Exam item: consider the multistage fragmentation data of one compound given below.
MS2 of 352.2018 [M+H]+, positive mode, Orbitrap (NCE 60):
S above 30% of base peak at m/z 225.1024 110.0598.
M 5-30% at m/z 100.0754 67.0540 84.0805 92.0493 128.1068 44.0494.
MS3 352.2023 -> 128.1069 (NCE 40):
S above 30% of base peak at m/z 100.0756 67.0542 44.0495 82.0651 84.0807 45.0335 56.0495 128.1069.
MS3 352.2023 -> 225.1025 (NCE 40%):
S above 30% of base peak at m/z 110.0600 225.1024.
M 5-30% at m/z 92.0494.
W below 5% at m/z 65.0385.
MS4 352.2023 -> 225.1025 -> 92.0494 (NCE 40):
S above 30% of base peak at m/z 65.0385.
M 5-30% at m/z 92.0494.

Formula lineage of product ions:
C21H26N3O2+ -(C14H12N2O)-> C7H14NO+
C21H26N3O2+ -(C7H13NO)-> C14H13N2O+ -(C8H7NO)-> C6H6N+
{"formula": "C21H25N3O2", "smiles": "Cc1ccc(Cc2ccccn2)cc1NC(=O)N1CCOC2(CCC2)C1"}
